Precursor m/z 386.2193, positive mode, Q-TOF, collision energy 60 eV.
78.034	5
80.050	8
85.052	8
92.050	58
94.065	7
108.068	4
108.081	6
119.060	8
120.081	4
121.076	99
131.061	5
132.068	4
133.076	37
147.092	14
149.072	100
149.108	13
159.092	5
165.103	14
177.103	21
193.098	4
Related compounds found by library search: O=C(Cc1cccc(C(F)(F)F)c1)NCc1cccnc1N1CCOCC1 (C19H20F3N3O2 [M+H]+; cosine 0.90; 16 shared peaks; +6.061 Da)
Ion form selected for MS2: [M+H]+
Molecular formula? C20H27N5O3
Looking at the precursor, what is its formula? C20H28N5O3+
Which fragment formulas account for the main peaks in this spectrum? 149.072 C8H9N2O+; 121.076 C7H9N2+; 92.050 C6H6N+
Loss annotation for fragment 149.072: C12H19N3O2
Present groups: amide, pyridine, morpholine, pyrazole
Putative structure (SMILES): CC1Cc2c(nn(C)c2C(=O)NCc2cccnc2N2CCOCC2)C(C)O1
